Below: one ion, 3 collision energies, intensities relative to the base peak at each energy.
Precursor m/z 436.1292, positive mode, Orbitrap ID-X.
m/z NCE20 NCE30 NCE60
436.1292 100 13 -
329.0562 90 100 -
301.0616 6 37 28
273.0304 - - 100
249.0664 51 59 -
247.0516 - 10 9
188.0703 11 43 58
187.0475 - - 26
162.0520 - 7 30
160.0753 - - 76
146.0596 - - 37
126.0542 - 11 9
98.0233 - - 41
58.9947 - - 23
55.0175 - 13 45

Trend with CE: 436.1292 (C21H21F3N3O2S+) dominant early, 273.0304 (C11H8F3N2OS+) dominant late.
- Adduct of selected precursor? [M+H]+
- Give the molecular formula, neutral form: C21H20F3N3O2S
- Structure, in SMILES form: CCN1C(=O)C(CC(=O)Nc2cccc(C)c2)SC1=Nc1cccc(C(F)(F)F)c1
